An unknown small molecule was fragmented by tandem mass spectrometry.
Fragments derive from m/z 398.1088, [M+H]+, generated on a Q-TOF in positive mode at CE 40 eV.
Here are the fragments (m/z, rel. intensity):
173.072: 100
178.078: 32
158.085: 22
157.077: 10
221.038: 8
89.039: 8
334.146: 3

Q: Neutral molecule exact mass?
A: 397.1009
Q: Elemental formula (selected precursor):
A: C19H17FN5O2S+
Q: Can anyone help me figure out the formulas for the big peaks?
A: 178.078 C9H9FN3+, 89.039 C7H5+
Q: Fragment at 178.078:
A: C9H9FN3+
Q: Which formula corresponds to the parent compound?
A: C19H16FN5O2S
Q: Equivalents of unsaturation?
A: 14
Q: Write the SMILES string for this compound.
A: Cn1c(-c2ccccc2F)nnc1S(=O)(=O)Cc1ccc(-n2ccnc2)cc1
